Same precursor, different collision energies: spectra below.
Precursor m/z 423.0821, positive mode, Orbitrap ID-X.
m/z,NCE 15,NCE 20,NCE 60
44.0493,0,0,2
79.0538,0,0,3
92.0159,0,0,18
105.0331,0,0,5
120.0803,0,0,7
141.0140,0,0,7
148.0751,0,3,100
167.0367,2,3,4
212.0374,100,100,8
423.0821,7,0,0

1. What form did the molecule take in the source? [M+H]+
2. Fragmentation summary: 212.0374 C9H10NO3S+, 92.0159 C2H6NOS+
3. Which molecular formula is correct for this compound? C19H16F2N2O5S
4. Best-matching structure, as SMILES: CN(C)S(=O)(=O)c1ccc(C(=O)OCc2cc(-c3ccc(F)cc3F)on2)cc1
